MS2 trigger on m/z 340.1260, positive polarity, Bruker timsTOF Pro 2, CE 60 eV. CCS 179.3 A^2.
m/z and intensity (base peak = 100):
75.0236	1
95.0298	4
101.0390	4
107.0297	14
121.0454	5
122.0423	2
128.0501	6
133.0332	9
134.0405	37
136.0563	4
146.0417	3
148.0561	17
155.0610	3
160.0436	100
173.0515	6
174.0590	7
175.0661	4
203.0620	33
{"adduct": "[M+H]+", "neutral_mass": "339.1183", "precursor_ion": "C19H16F2N3O+", "fragments": "203.0620 C11H8FN2O+; 174.0590 C10H7FN2+; 173.0515 C10H6FN2+; 160.0436 C9H5FN2+; 148.0561 C9H7FN+; 136.0563 C8H7FN+; 134.0405 C8H5FN+; 107.0297 C7H4F+", "formula": "C19H15F2N3O", "rdbe": "13", "groups": "amide, benzene ring, pyrazole, aryl fluoride", "smiles": "Cc1cc(C(=O)N2CCc3cc(F)ccc32)nn1-c1ccc(F)cc1"}
